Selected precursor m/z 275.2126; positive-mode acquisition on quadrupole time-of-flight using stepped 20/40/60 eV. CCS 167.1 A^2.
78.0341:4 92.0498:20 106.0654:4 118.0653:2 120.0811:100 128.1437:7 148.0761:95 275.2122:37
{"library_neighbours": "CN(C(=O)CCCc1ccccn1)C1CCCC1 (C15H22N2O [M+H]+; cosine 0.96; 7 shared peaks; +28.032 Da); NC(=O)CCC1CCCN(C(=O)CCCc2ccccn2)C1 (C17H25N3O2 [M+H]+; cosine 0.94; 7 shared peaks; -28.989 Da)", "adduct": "[M+H]+", "formula": "C17H26N2O", "smiles": "CC(C)C1CCCCN1C(=O)CCCc1ccccn1"}
